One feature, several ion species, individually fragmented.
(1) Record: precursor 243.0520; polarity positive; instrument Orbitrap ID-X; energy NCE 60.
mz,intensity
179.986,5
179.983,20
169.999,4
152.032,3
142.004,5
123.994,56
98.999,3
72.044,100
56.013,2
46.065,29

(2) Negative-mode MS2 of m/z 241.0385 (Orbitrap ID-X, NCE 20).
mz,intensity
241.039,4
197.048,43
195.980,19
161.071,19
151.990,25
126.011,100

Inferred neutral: 242.0447 from 243.0520 as [M+H]+; 242.0458 from 241.0385 as [M-H]-
1. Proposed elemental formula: C10H11ClN2O3
2. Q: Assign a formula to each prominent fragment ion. from the [M-H]- precursor, 197.048 C9H10ClN2O-; 195.980 C8H3ClNO3-; 161.071 C9H9N2O-; 151.990 C7H3ClNO-; 126.011 C6H5ClN-
3. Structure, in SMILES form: CN(C)C(=O)Nc1ccc(Cl)c(C(=O)O)c1
